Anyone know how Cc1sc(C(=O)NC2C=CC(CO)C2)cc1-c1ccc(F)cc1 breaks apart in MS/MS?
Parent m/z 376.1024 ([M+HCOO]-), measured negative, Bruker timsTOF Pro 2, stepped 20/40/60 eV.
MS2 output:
133.0486 6
138.0553 3
159.0612 7
190.0251 16
191.0333 49
191.0402 6
330.0965 100
331.1087 8
CCS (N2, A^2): 190.0
